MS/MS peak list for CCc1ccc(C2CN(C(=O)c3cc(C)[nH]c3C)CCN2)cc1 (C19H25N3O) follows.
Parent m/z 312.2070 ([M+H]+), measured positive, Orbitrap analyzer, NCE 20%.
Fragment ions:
m/z;RelativeIntensity
312.207;4
191.154;19
165.102;10
122.060;100
